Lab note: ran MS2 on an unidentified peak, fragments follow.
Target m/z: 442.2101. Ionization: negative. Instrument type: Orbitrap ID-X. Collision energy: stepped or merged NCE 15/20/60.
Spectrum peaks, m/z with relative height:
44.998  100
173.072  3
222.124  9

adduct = [M+HCOO]-
formula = C21H27N5O3
name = 4-cyclopropaneamido-N-[2-(3-phenyl-1,2,4-oxadiazol-5-yl)propyl]piperidine-1-carboxamide
smiles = CC(CNC(=O)N1CCC(NC(=O)C2CC2)CC1)c1nc(-c2ccccc2)no1
